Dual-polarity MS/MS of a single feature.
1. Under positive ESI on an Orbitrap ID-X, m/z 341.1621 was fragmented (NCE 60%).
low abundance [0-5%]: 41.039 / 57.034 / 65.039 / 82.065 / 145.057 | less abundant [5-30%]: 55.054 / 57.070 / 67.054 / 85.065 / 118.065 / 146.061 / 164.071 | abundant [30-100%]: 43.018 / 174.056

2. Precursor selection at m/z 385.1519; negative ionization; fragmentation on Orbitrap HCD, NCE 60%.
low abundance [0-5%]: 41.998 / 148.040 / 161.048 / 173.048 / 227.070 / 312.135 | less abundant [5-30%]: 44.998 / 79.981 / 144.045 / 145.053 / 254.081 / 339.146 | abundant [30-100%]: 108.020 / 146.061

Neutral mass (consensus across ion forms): 340.1548 from 341.1621 as [M+H]+; 340.1537 from 385.1519 as [M+HCOO]-
1. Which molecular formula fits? C18H20N4O3
2. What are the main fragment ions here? from the [M+HCOO]- precursor, 339.146 C18H19N4O3-, 146.061 C9H8NO-, 145.053 C9H7NO-, 144.045 C9H6NO-, 108.020 C4H2N3O-
3. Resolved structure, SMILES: O=C1CCc2cc(C(=O)Nc3cnn(CC4CCCO4)c3)ccc2N1
